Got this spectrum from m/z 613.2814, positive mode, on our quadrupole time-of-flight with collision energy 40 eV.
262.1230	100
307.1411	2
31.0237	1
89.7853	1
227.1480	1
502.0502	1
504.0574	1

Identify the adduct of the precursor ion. [2M+H]+
Anyone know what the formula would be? C16H19FN2O3
Unsaturation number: 8
